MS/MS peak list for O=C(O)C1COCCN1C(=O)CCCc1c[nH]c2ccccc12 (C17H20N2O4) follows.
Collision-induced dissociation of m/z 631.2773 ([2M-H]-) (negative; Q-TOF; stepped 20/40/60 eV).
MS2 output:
130.0518 [10](C5H8NO3-) 158.0990 [3](C11H12N-) 184.0751 [7](C12H10NO-) 202.0879 [35] 271.1459 [30](C16H19N2O2-) 315.1363 [100](C17H19N2O4-).
Ion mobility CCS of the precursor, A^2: 242.6
